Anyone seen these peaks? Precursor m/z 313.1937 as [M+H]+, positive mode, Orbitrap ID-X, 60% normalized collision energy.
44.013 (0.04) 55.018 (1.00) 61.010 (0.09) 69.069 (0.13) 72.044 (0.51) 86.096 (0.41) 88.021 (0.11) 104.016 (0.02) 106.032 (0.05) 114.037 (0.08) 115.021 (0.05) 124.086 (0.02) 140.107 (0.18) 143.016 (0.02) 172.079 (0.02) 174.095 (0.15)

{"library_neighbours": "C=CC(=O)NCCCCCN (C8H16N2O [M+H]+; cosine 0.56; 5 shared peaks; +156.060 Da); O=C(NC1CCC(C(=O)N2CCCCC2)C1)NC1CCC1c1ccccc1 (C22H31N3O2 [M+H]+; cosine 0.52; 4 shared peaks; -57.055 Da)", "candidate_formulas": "C11H29ClN6S (+0.4 ppm), C16H28N2O2S (-2.3 ppm), C9H25FN8OS (+2.6 ppm), C14H22F2N6 (-3.1 ppm), C24H24 (-4.4 ppm); 13 CHNOPSFCl formulas within 5 ppm", "formula": "C16H28N2O2S", "fragments": "174.095 C8H16NOS+, 140.107 C8H14NO+, 86.096 C5H12N+, 72.044 C3H6NO+, 55.018 C3H3O+", "smiles": "O=C(CCSCCC(=O)NC1CCCC1)NC1CCCC1", "name": "N-cyclopentyl-3-[3-(cyclopentylamino)-3-oxopropyl]sulfanylpropanamide"}
